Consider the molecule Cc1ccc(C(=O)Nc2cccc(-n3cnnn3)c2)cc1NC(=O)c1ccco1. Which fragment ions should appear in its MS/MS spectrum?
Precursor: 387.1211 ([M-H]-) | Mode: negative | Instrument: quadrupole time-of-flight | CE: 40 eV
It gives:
67.020 3 C4H3O-
115.029 3
130.030 4 C8H4NO-
132.046 13 C8H6NO-
132.056 24
158.037 100
248.084 3
291.089 48
